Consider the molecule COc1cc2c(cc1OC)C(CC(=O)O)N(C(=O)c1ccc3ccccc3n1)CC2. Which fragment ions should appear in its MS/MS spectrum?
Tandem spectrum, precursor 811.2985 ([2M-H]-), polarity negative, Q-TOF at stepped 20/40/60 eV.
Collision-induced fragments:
405.146 (100, C23H21N2O5-), 361.156 (50, C22H21N2O3-), 177.092 (3, C11H13O2-), 142.066 (3, C10H8N-)
CCS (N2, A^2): 268.2
